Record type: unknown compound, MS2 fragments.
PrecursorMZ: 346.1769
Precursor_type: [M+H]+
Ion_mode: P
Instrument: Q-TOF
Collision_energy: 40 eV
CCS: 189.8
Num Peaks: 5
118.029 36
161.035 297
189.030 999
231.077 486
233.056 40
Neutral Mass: 345.1689
Fragments: 231.077 C12H11N2O3+; 189.030 C9H5N2O3+; 161.035 C8H5N2O2+
Formula: C18H23N3O4
Rdbe: 9
Smiles: CCC1CN(C(=O)c2ccc3c(=O)n(C(C)C)c(=O)[nH]c3c2)CCO1
